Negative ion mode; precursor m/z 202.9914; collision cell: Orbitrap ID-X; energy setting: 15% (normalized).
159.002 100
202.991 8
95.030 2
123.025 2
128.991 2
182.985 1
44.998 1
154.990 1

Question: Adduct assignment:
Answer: [M-H]-
Question: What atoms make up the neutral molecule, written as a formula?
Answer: C8H6ClFO3
Question: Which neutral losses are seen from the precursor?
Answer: CO2 (carbon dioxide) to 159.002
Question: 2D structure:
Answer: O=C(O)C(O)c1ccc(Cl)cc1F
